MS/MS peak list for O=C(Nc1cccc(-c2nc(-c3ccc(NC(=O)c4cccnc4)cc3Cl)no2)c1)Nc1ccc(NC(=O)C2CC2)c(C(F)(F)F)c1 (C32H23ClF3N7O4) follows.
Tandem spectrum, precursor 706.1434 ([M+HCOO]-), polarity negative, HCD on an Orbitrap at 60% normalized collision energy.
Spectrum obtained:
mz:115.030 height:0.06 ann:C7H3N2- | mz:155.061 height:0.07 ann:C10H7N2- | mz:174.041 height:0.18 | mz:183.056 height:0.58 ann:C11H7N2O- | mz:191.997 height:1.00 ann:C8H3ClN3O- | mz:201.028 height:0.23 | mz:229.041 height:0.13 | mz:243.074 height:0.56 | mz:256.027 height:0.15 | mz:269.054 height:0.51 | mz:270.031 height:0.49 | mz:276.065 height:0.12
